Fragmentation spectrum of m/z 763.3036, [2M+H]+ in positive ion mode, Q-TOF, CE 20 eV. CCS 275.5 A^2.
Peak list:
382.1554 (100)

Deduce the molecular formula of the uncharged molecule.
C24H19N3O2
Inferred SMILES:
CC(=O)N1CCc2cc(NC(=O)c3ccccc3-c3ccccc3C#N)ccc21
